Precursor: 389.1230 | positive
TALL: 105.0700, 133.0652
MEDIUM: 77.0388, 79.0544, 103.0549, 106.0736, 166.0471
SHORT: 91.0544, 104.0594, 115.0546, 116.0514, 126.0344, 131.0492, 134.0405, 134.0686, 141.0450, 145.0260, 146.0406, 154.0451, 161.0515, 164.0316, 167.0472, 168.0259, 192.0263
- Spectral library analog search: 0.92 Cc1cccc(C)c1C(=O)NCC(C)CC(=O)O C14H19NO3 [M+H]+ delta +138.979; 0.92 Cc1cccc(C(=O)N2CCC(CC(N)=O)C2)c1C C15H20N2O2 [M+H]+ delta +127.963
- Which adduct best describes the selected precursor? [M+H]+
- So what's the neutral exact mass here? 388.1147
- Neutral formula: C19H15F3N4O2
- What's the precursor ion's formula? C19H16F3N4O2+
- Label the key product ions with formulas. 133.0652 C9H9O+, 105.0700 C8H9+, 79.0544 C6H7+, 77.0388 C6H5+
- What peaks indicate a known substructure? 77.0388 = phenyl
- Can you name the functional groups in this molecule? amide; benzene ring; trifluoromethyl
- Identify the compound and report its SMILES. O=C(NC1CCOc2ccccc21)c1cn(-c2ccccc2C(F)(F)F)nn1
- Instrument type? Bruker timsTOF Pro 2
- CE: 60 eV
- Collision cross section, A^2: 187.3
